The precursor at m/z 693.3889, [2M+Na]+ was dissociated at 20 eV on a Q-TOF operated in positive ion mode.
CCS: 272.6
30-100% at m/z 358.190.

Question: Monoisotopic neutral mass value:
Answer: 335.1998
Question: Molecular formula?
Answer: C21H25N3O
Question: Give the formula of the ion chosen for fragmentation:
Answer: C42H50N6NaO2+
Question: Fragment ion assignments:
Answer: 358.190 C21H25N3NaO+
